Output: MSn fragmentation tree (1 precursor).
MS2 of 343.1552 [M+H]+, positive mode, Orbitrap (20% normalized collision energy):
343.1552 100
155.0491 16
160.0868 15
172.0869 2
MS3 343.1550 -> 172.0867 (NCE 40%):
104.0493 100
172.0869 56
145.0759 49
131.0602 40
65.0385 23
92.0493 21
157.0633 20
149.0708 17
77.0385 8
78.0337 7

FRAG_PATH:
C21H19N4O+ -(C11H9NO)-> C10H10N3+
FORMULA	C21H18N4O
SMILES	Cc1cc2ncc3c(n2n1)CCN(C(=O)c1cccc2ccccc12)C3
